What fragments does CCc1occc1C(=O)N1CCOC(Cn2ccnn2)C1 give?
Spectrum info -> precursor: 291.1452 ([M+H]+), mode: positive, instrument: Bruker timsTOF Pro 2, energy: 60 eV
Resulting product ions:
80.027 22
95.050 14 C6H7O+
108.021 45
123.045 100 C7H7O2+
